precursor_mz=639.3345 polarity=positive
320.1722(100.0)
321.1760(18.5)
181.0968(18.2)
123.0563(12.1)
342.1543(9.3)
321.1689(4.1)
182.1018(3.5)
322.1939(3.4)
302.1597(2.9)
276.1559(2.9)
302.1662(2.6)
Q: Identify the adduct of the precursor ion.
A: [2M+H]+
Q: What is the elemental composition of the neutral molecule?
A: C15H21N5O3
Q: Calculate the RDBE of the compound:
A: 8
Q: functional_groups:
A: amide; pyrazole
Q: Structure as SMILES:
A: CCn1cc(OC2COCC2NC(=O)c2n[nH]c(C)c2C)cn1
Q: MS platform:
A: Bruker timsTOF Pro 2
Q: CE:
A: 40 eV
Q: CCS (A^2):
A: 243.3
